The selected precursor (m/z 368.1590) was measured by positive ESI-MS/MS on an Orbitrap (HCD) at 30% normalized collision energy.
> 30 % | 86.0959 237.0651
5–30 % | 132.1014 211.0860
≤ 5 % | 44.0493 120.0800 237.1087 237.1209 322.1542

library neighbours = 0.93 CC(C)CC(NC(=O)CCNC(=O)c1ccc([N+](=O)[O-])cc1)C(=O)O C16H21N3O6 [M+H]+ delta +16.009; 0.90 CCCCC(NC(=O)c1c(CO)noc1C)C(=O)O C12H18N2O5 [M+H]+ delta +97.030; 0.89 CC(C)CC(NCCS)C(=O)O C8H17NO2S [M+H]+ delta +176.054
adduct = [M+H]+
formula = C20H21N3O4
diagnostic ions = 86.0959 = leucine/isoleucine immonium
rdbe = 12
smiles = CC(C)CC(NC(=O)Nc1cccc(-c2nc3ccccc3o2)c1)C(=O)O
